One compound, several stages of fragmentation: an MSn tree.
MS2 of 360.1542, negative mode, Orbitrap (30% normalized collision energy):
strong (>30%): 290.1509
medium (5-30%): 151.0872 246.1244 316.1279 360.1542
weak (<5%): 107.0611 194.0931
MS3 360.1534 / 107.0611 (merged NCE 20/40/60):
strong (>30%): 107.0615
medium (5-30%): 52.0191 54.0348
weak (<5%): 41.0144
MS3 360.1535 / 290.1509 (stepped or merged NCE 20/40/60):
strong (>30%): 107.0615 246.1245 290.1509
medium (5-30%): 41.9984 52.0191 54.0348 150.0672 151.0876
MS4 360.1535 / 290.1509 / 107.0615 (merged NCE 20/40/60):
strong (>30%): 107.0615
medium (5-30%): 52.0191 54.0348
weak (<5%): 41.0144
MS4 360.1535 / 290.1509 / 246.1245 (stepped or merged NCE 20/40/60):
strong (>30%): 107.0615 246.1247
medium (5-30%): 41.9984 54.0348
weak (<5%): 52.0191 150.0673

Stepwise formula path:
C16H21F3N3O3-, minus C10H14F3NO3 gives C6H7N2-
C16H21F3N3O3-, minus CHF3 gives C15H20N3O3-, minus C9H13NO3 gives C6H7N2-
C16H21F3N3O3-, minus CHF3 gives C15H20N3O3-, minus C2H4O gives C13H16N3O2-
1. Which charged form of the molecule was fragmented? [M-H]-
2. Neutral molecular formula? C16H22F3N3O3
3. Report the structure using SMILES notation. CC1Cc2c(C(=O)NC3CCC(O)(C(F)(F)F)CC3)n[nH]c2C(C)O1
